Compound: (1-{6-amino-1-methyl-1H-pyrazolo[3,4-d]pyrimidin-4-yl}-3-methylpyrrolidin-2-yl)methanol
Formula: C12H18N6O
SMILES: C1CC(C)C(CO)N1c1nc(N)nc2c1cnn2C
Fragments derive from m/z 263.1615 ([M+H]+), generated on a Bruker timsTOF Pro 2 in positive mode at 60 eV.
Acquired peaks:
79.030 | 15
94.041 | 27
119.036 | 27 C5H3N4+
121.052 | 48
123.067 | 10
148.063 | 100 C6H6N5+
177.090 | 11 C7H9N6+
189.089 | 20 C8H9N6+
CCS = 158.9
